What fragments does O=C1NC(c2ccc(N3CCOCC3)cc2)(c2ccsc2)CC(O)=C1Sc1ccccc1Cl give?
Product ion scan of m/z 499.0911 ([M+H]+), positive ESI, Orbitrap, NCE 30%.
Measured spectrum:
m/z       intensity
138.9944  9
142.9715  13
190.0864  7
202.0861  14
210.9616  40
228.9721  16
271.1024  14
272.1104  11
298.0898  100
311.0976  23
339.0919  27
482.0636  60
